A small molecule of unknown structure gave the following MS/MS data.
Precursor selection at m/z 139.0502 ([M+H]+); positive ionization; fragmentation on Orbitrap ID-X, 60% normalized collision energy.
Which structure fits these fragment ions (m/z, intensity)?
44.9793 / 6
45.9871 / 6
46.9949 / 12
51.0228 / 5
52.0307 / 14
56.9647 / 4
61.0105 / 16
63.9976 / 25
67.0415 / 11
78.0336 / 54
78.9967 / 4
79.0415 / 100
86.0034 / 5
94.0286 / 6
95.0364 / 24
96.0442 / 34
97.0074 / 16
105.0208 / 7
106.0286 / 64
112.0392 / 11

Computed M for [M+H]+: 139.0502 - 1.0073 = 138.0429
Searching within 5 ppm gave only C6H6N2O2 (0.0 ppm, RDBE 5), so the assignment is unambiguous.
Fragment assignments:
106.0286 C6H4NO+, loss of H3NO
105.0208 C6H3NO+, loss of H4NO
96.0442 C5H6NO+, loss of isocyanic acid (CHNO)
95.0364 C5H5NO+, loss of CH2NO
79.0415 C5H5N+, loss of CH2NO2
78.0336 C5H4N+, loss of CH3NO2
67.0415 C4H5N+, loss of C2H2NO2
Result: Nicotinamide N-oxide | C6H6N2O2 | NC(=O)c1ccc[n+]([O-])c1
What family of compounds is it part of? Organoheterocyclic compounds > Pyridines and derivatives > Pyridinecarboxylic acids and derivatives
